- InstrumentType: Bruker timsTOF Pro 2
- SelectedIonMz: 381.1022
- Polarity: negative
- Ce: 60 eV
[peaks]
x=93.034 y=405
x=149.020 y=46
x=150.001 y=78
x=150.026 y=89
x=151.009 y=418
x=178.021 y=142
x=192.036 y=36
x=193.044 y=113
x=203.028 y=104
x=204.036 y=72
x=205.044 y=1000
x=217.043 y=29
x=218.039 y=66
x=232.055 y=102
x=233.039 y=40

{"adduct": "[M-H]-", "neutral_mass": "382.1100", "precursor_ion": "C19H17N4O3S-", "fragments": "205.044 C10H9N2OS-, 193.044 C9H9N2OS-, 178.021 C8H6N2OS-, 150.026 C7H6N2S-, 93.034 C6H5O-", "formula": "C19H18N4O3S", "rdbe": "13", "groups": "benzene ring, thiophene, pyrimidine", "smiles": "Cc1sc2[nH]c(CCc3nc(COc4ccccc4)no3)nc(=O)c2c1C", "name": "5,6-dimethyl-2-{2-[3-(phenoxymethyl)-1,2,4-oxadiazol-5-yl]ethyl}-1H,4H-thieno[2,3-d]pyrimidin-4-one"}
